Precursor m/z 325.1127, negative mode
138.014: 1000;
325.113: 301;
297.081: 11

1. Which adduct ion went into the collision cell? [M-H]-
2. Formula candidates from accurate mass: C17H18N4OS (-0.5 ppm), C14H25ClFO3P (-4.3 ppm), C9H14F4N8O (-8.3 ppm); 51 CHNOPSFCl formulas within 10 ppm
3. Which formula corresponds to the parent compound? C17H18N4OS
4. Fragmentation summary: 138.014 C5H4N3S-
5. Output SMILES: Cc1ccccc1C1(NC(=O)Nc2snc(C)c2C#N)CCC1
6. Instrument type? Bruker timsTOF Pro 2
7. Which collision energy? 20 eV
8. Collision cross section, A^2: 192.7
